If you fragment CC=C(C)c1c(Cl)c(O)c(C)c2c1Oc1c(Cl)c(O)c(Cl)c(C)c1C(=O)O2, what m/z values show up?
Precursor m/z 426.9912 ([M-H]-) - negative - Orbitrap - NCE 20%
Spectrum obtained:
m/z                       Relative intensity [%]
===================================================
347.0226                  33
363.0177                  5
375.9893                  8
391.0129                  19
426.9896                  100
